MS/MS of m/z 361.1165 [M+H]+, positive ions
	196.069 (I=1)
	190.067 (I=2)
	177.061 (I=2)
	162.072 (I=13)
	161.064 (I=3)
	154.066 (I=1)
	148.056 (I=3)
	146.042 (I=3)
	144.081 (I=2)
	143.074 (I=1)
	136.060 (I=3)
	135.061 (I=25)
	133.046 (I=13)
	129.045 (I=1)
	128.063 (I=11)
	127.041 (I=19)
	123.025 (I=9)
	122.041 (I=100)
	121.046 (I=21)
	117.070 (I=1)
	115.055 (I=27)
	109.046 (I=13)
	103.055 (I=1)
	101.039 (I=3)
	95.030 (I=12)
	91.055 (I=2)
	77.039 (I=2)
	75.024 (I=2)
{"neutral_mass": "360.1086", "formula": "C19H15F3N2O2", "fragments": "127.041 C9H5N+; 122.041 C4H6F2NO+", "smiles": "O=C(NCCc1coc(-c2ccc(F)cc2)n1)C(F)(F)c1ccccc1", "instrument": "Bruker timsTOF Pro 2", "collision_energy": "60 eV", "ccs": "178.2"}
